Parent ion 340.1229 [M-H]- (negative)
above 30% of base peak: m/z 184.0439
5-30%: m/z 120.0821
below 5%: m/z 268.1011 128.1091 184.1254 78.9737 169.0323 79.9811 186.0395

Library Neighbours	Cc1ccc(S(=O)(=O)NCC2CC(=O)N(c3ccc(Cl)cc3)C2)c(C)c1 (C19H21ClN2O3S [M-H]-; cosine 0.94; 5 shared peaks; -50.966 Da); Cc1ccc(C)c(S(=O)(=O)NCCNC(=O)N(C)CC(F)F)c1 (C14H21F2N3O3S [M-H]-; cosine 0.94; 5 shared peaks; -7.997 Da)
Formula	C16H23NO5S
Fragments	184.0439 C8H10NO2S-
Smiles	Cc1ccc(S(=O)(=O)NCCCC2(O)CCC2)c(C)c1C(=O)O
Instrument	Bruker timsTOF Pro 2
Collision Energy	40 eV
Ccs	172.6
